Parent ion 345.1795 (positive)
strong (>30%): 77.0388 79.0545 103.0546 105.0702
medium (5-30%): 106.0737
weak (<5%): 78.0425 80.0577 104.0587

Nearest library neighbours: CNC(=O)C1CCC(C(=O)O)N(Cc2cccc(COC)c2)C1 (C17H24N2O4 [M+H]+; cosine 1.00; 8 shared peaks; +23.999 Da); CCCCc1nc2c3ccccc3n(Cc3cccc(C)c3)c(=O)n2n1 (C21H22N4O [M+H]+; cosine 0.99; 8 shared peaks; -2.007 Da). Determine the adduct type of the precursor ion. [M+H]+. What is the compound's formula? C17H23F3N2O2. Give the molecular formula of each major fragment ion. 105.0702 C8H9+; 103.0546 C8H7+; 79.0545 C6H7+; 77.0388 C6H5+. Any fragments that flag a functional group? 77.0388 = phenyl. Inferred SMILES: COCc1cccc(CN2CC(NC(C)=O)CCC2C(F)(F)F)c1. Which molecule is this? N-(1-{[3-(methoxymethyl)phenyl]methyl}-6-(trifluoromethyl)piperidin-3-yl)acetamide. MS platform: Bruker timsTOF Pro 2. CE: 60 eV. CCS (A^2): 173.4.
